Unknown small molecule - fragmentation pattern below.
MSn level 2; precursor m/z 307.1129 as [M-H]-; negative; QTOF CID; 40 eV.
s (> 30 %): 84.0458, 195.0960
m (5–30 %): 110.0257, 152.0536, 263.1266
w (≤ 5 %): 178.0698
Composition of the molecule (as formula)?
C15H20N2O3S
Substructure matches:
carboxylic acid; amide; thiazole
Give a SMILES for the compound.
O=C(O)C1CC1C(=O)NCCCc1nc2c(s1)CCCC2
Putative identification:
2-{[3-(4,5,6,7-tetrahydro-1,3-benzothiazol-2-yl)propyl]carbamoyl}cyclopropane-1-carboxylic acid
